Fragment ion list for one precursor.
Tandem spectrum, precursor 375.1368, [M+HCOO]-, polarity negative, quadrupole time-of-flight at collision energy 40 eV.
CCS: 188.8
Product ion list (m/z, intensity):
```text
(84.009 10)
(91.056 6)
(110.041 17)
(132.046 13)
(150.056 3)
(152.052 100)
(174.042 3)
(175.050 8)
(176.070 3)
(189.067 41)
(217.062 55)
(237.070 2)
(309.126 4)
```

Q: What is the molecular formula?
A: C18H19FN2O3
Q: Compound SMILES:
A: CC(=O)Nc1ccc(F)c(C(=O)NCC(O)Cc2ccccc2)c1
